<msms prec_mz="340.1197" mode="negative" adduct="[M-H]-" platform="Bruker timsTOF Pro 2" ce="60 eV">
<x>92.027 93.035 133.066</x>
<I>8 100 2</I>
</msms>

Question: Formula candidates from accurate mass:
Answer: C19H19NO5 (+1.9 ppm), C11H20F5NO5 (+2.4 ppm), C9H17F2N7O5 (+3.1 ppm), C10H24N5O4PS (-4.9 ppm), C13H20N5O4P (+4.9 ppm); 59 CHNOPSFCl formulas within 10 ppm
Question: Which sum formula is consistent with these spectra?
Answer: C19H19NO5
Question: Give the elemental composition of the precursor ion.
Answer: C19H18NO5-
Question: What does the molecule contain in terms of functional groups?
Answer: carboxylic acid, amide, benzene ring
Question: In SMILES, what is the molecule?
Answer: O=C(O)c1ccc(OCCNC(=O)C2COc3ccccc3C2)cc1
